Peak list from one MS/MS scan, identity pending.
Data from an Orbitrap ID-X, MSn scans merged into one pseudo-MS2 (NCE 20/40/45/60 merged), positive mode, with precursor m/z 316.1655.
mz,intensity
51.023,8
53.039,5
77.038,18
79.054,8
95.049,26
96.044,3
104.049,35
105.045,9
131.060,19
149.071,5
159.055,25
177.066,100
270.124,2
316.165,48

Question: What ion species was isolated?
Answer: [M+H]+
Question: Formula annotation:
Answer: C17H21N3O3
Question: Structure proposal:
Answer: C1CC(C(=O)OCC)CCN1C(=O)c1cn2cc(C)ccc2n1
